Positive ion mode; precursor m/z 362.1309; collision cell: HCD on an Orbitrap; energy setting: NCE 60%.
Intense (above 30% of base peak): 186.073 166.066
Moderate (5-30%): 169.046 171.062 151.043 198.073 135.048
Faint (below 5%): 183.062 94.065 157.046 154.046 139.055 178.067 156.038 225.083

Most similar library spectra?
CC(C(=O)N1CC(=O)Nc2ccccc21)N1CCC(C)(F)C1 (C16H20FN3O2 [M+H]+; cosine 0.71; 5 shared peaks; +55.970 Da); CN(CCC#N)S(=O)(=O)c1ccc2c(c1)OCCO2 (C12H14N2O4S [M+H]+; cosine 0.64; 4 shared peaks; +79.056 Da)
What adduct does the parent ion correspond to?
[M+H]+
Possible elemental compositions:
C18H17F2N3O3 (-0.5 ppm), C23H20ClNO (+0.8 ppm), C21H16FN3O2 (+2.7 ppm), C15H24ClF4NS (-5.0 ppm); 46 CHNOPSFCl formulas within 5 ppm
MolecularFormula:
C18H17F2N3O3
Exercise: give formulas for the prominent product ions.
198.073 C10H10F2NO+; 186.073 C9H10F2NO+; 183.062 C10H9F2O+; 171.062 C9H9F2O+; 169.046 C9H7F2O+; 166.066 C9H9FNO+; 151.043 C8H6FNO+; 135.048 C8H6FN+
Putative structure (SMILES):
COc1cc(F)c(C2CNC(=O)C2NC(=O)Nc2ccccc2)c(F)c1
